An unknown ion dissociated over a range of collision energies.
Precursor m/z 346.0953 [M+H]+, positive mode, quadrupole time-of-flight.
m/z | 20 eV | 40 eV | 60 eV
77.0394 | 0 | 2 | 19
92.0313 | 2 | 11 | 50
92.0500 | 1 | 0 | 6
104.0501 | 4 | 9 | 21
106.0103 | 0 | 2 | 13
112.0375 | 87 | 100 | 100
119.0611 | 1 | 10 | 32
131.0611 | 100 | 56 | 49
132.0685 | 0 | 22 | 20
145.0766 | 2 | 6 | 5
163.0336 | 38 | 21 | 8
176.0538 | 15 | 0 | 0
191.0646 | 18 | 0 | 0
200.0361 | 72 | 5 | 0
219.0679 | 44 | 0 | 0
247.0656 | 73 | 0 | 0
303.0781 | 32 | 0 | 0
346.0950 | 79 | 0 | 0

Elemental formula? C13H14F3N5OS
Proposed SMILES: CC(SCc1nnnn1-c1ccccc1)C(=O)NCC(F)(F)F
